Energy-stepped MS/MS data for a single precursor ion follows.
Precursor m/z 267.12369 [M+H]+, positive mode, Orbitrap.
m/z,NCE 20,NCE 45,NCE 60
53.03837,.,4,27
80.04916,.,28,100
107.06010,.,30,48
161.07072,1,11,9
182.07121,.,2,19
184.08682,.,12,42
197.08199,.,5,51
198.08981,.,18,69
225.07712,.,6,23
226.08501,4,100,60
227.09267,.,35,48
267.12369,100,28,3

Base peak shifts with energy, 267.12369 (C15H15N4O+) first, then 80.04916 (C5H6N+) at the top of the ramp.
FRAGMENTS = 227.09267 C12H11N4O+; 226.08501 C12H10N4O+; 225.07712 C12H9N4O+; 198.08981 C11H10N4+; 197.08199 C11H9N4+; 184.08682 C11H10N3+; 182.07121 C11H8N3+; 161.07072 C9H9N2O+
FORMULA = C15H14N4O
SMILES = Cc1ccnc2c1NC(=O)c1cccnc1N2C1CC1
NAME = 2-cyclopropyl-7-methyl-2,4,9,15-tetrazatricyclo[9.4.0.03,8]pentadeca-1(15),3(8),4,6,9,11,13-heptaen-10-ol
